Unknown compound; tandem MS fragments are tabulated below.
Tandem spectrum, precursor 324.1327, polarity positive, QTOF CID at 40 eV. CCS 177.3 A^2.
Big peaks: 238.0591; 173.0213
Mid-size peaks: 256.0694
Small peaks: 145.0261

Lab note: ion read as [M+H]+, so M = 324.1327 - 1.0073 = 323.1254 Da.
Accurate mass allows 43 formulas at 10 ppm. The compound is C16H16F3N3O (+2.7 ppm, 9 rings plus double bonds).
Taking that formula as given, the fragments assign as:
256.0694 C11H9F3N3O+, loss of C5H8
238.0591 C11H7F3N3+, loss of C5H10O
173.0213 C8H4F3O+, loss of C8H13N3
145.0261 C7H4F3+, loss of C9H13N3O
Possible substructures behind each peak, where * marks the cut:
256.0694 *n1nccc1NC(=O)c1ccc(C(F)(F)F)cc1
173.0213 *C(=O)c1ccc(C(F)(F)F)cc1
145.0261 *c1ccc(C(F)(F)F)cc1
Assigned: N-(1-cyclopentyl-1H-pyrazol-5-yl)-4-(trifluoromethyl)benzamide / C16H16F3N3O / O=C(Nc1ccnn1C1CCCC1)c1ccc(C(F)(F)F)cc1
